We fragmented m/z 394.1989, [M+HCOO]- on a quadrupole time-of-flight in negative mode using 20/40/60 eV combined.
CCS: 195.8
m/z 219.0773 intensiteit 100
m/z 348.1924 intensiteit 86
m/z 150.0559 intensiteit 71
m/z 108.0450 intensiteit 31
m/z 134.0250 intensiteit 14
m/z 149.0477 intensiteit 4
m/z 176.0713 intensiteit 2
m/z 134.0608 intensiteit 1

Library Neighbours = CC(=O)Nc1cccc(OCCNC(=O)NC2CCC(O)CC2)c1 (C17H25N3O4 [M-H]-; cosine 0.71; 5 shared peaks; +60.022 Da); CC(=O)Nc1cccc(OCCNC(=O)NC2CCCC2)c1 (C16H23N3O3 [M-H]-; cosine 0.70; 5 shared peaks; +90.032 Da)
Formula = C18H27N3O4
Precursor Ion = C19H28N3O6-
Neutral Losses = CH2O2 (formic acid from the adduct) to 348.1924
Smiles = CCOC1CCN(C(=O)NCCOc2cccc(NC(C)=O)c2)CC1
